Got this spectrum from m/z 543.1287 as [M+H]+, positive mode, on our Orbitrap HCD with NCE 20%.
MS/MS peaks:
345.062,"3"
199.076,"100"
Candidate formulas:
C30H22O10 (+0.2 ppm), C21H24F2N6O5S2 (-0.6 ppm), C16H19F5N10O4S (-3.2 ppm), C21H21F3N6O6S (+3.5 ppm); 344 CHNOPSFCl formulas within 5 ppm
Based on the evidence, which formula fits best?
C30H22O10
Candidate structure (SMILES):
O=C(c1c(O)cc(O)cc1O)C(c1coc2cc(O)cc(O)c2c1=O)C(c1ccc(O)cc1)c1ccc(O)cc1
Putative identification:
Chamaechromone
Reported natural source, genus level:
Stellera
